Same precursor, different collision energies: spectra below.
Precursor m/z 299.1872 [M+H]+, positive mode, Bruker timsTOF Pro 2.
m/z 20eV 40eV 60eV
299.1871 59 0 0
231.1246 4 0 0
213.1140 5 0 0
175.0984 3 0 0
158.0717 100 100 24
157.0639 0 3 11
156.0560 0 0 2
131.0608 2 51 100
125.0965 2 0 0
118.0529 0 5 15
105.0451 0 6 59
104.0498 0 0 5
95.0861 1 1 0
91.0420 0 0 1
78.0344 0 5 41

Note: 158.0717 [C9H8N3+] is the top peak at low CE, replaced by 131.0608 [C8H7N2+] once the energy is high.
{"fragments": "158.0717 C9H8N3+, 131.0608 C8H7N2+, 118.0529 C7H6N2+, 105.0451 C6H5N2+, 78.0344 C5H4N+", "formula": "C17H22N4O", "smiles": "c1ccc(-n2nccc2CNC2CCOC3(CCC3)C2)nc1"}
